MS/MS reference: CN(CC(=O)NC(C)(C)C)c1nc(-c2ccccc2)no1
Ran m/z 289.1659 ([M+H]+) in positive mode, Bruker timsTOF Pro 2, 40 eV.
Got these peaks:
77.039 17 C6H5+
87.056 10 C3H7N2O+
88.040 11
115.051 9
117.045 3 C7H5N2+
119.061 3 C7H7N2+
145.040 100 C8H5N2O+
Collision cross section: 170.3
